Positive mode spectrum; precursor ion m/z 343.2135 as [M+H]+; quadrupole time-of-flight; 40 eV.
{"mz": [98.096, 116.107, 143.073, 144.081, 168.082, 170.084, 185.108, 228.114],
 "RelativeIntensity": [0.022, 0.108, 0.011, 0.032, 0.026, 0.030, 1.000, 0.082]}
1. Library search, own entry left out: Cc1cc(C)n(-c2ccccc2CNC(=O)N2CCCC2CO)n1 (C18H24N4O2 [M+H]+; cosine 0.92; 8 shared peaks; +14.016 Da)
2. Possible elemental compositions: C12H26N10S (-0.1 ppm), C19H26N4O2 (+1.9 ppm), C9H27FN10OS (-3.5 ppm); 35 CHNOPSFCl formulas within 10 ppm
3. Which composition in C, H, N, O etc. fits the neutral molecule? C19H26N4O2
4. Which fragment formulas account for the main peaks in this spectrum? 228.114 C13H14N3O+; 185.108 C12H13N2+; 116.107 C6H14NO+
5. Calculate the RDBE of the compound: 9
6. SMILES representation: Cc1cc(C)n(-c2ccccc2CNC(=O)N2CCCC(CO)C2)n1
